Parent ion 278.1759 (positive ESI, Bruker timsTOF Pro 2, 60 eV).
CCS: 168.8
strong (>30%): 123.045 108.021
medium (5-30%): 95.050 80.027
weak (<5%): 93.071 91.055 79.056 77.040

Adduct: [M+H]+
Formula: C16H23NO3
Smiles: CCc1occc1C(=O)N1CCC(C2CCOCC2)C1
Name: 1-(2-ethylfuran-3-carbonyl)-3-(oxan-4-yl)pyrrolidine
